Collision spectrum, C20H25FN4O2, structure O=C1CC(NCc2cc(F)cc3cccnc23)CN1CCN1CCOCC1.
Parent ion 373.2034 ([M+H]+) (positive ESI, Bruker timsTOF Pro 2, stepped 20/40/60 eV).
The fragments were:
peak_mz = [82.066,110.061,114.092,160.056,177.083,197.129,373.204];
I = [0.171,0.892,0.033,0.268,0.040,0.624,1.000];
assignment = ["C5H8N+","C6H8NO+","C6H12NO+","C10H7FN+","C10H10FN2+","C10H17N2O2+","C20H26FN4O2+"]
